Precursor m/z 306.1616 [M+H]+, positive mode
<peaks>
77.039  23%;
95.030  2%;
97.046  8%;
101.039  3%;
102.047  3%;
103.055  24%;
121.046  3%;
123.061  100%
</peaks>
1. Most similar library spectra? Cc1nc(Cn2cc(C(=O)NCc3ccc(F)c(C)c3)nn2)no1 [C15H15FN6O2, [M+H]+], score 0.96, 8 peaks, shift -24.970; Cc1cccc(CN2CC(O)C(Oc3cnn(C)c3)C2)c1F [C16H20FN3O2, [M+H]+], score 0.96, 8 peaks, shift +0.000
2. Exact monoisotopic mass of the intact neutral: 305.1540
3. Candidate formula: C16H20FN3O2
4. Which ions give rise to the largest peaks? 123.061 C8H8F+; 97.046 C6H6F+
5. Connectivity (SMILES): Cc1cc(CN2CC(O)C(Oc3cnn(C)c3)C2)ccc1F
6. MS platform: Bruker timsTOF Pro 2
7. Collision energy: 60 eV
8. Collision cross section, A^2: 176.0
